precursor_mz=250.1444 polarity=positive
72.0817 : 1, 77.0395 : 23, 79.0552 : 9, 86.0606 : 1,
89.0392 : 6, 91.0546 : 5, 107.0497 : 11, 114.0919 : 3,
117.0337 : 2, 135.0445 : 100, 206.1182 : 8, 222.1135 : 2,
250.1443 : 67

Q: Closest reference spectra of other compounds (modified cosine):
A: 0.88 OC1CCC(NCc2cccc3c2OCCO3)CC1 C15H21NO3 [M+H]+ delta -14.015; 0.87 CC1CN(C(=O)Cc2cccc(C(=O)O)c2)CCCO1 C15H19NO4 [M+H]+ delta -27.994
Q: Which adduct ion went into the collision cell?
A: [M+H]+
Q: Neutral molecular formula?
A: C14H19NO3
Q: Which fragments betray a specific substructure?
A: 91.0546 = benzyl/tropylium, 77.0395 = phenyl
Q: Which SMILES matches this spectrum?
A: C1C(C)OCCCN1Cc1cccc(C(=O)O)c1
Q: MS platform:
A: Bruker timsTOF Pro 2
Q: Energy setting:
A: stepped 20/40/60 eV
Q: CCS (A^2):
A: 159.0
